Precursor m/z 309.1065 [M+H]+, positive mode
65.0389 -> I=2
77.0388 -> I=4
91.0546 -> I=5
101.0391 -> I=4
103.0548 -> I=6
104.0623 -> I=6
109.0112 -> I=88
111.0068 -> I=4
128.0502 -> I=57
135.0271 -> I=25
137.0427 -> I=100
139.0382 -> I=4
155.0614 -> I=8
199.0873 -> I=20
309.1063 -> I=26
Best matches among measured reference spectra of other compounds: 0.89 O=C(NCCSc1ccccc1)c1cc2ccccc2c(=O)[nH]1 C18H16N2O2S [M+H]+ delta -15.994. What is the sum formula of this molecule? C18H16N2OS. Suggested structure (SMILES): O=C(NCCSc1ccccc1)c1ccc2ccccc2n1. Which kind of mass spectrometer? Bruker timsTOF Pro 2. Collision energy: 20/40/60 eV combined. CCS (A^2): 170.7.
